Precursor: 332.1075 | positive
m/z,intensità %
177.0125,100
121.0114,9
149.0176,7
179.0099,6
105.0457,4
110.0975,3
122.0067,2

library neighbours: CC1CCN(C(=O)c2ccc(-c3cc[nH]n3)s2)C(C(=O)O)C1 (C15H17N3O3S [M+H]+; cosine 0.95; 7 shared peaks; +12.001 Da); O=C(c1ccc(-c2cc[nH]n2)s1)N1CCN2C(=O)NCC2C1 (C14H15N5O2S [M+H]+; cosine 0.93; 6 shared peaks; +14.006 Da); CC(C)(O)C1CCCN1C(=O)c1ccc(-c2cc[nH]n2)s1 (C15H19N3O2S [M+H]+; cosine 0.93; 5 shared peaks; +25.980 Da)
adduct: [M+H]+
candidate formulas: C12H16F2N5O2P (-2.2 ppm), C16H17N3O3S (+3.5 ppm), C15H20Cl2FN3 (-4.9 ppm), C13H15F2N3O5 (+6.8 ppm); 66 CHNOPSFCl formulas within 10 ppm
formula: C16H17N3O3S
fragments: 177.0125 C8H5N2OS+, 149.0176 C7H5N2S+
rdbe: 10
smiles: O=C(O)C1C2CCCC2CN1C(=O)c1ccc(-c2cc[nH]n2)s1
instrument: Bruker timsTOF Pro 2
collision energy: 40 eV
ccs: 176.7
